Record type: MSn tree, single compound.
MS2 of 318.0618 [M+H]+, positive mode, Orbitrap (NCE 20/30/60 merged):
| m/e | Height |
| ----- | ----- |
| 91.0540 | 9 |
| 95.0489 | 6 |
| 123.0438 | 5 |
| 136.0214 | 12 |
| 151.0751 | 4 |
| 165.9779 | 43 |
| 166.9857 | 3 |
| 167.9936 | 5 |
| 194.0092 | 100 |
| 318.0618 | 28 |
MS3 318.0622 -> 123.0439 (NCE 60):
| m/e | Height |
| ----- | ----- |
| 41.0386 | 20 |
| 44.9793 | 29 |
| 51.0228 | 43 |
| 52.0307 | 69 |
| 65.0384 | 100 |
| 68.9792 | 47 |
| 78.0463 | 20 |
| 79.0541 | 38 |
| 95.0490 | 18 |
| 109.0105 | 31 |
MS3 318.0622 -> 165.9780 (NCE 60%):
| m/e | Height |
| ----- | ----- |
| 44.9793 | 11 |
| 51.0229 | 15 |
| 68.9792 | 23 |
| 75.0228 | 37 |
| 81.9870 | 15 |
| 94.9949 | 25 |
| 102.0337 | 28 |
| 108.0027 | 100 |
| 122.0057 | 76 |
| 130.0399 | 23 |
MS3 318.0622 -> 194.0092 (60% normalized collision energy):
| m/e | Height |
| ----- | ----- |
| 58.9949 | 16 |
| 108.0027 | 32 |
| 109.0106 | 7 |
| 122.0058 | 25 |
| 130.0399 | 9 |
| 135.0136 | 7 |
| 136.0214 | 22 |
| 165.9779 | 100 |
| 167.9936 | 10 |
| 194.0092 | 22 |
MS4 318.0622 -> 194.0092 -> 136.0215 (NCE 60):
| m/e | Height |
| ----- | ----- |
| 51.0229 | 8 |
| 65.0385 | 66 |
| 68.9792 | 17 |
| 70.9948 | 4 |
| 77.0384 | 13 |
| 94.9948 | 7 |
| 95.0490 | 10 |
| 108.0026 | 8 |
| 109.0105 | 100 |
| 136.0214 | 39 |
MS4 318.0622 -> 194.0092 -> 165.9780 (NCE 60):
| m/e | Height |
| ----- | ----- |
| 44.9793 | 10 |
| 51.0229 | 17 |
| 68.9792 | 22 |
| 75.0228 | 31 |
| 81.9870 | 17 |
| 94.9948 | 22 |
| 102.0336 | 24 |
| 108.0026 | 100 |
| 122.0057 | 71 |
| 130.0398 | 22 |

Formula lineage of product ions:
C16H16NO2S2+ -(C9H9NS2)-> C7H7O2+
C16H16NO2S2+ -(C9H12O2)-> C7H4NS2+
C16H16NO2S2+ -(C7H8O2)-> C9H8NS2+ -(C2H2S)-> C7H6NS+
C16H16NO2S2+ -(C7H8O2)-> C9H8NS2+ -(C2H4)-> C7H4NS2+
FORMULA: C16H15NO2S2
SMILES: COc1ccc(OCCSc2nc3ccccc3s2)cc1
